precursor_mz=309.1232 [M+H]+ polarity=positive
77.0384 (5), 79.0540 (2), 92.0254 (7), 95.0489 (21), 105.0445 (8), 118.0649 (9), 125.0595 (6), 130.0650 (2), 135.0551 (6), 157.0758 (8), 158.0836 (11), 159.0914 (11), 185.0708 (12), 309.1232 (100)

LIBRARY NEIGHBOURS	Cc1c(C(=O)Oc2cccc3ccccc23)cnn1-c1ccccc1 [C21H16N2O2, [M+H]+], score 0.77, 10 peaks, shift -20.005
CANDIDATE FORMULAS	C18H16N2O3 (-0.5 ppm), C9H18FN6O3P (-0.9 ppm), C13H19F3N2OS (-3.6 ppm), C12H22Cl2N4O (-3.7 ppm); 22 CHNOPSFCl formulas within 5 ppm
FORMULA	C18H16N2O3
SMILES	COc1ccc(OC(=O)c2cnn(-c3ccccc3)c2C)cc1
INSTRUMENT	Orbitrap ID-X
COLLISION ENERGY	stepped or merged NCE 20/45/60
